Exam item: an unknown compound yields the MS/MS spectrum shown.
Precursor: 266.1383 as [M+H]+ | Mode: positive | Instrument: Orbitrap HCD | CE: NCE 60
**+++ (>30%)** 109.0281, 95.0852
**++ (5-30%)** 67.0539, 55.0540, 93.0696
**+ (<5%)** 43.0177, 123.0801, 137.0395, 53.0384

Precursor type [M+H]+; M(neutral) = 266.1383 - 1.0073 = 265.1310 Da.
For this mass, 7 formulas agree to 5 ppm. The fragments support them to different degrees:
C14H19NO4 -1.5 ppm, 98%
C8H20N5O3P +2.4 ppm, 45%
C7H16FN7O3 +4.4 ppm, 45%
Chosen: C14H19NO4. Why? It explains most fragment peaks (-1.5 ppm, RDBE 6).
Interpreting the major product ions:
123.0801 C8H11O+, loss of C6H9NO3
109.0281 C6H5O2+, loss of C8H15NO2
95.0852 C7H11+, loss of C7H9NO4
93.0696 C7H9+, loss of C7H11NO4
67.0539 C5H7+, loss of C9H13NO4
55.0540 C4H7+, loss of C10H13NO4
43.0177 C2H3O+, loss of C12H17NO3
Annotation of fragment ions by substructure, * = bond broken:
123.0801 *C(=O)C1CCCCCC1*
109.0281 *C(=O)c1ccoc1C
95.0852 *C1CCCCCC1*
93.0696 *C1CCCCCC1*
Compound: Cc1occc1C(=O)NC1CCCCCC1C(=O)O; Formula: C14H19NO4
